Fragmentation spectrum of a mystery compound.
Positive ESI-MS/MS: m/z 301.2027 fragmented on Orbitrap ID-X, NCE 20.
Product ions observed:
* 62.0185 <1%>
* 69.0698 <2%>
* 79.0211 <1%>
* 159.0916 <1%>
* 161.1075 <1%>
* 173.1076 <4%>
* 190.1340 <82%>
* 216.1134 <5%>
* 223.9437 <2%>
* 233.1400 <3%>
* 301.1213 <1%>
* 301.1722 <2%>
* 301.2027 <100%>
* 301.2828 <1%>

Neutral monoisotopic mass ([M+H]+): 301.2027 - 1.0073 = 300.1954 Da
A 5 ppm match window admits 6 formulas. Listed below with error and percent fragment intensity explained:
C9H26ClFN8 +0.4 ppm, 5%
C17H24N4O +1.4 ppm, 96%
C14H25FN4O2 -2.4 ppm, 2%
C17H32S2 +2.9 ppm, 6%
C15H29N2O2P -4.1 ppm, 2%
C17H32S2 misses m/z 190.1340; C17H24N4O gets it as C11H16N3+.
Most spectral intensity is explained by C17H24N4O; it sits at +1.4 ppm with RDBE 8.
Major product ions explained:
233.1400 C12H17N4O+, loss of C5H8
216.1134 C12H14N3O+, loss of C5H11N
190.1340 C11H16N3+, loss of C6H9NO
173.1076 C11H13N2+, loss of C6H12N2O
Fragment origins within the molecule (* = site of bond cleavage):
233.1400 *NC(=O)N1Cc2cccnc2N2CCCC2C1
216.1134 *C(=O)N1Cc2cccnc2N2CCCC2C1
190.1340 *N1Cc2cccnc2N2CCCC2C1
173.1076 *Cc1cccnc1N1CCCC1C*
Spectrum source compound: CC(NC(=O)N1Cc2cccnc2N2CCCC2C1)C1CC1, C17H24N4O.
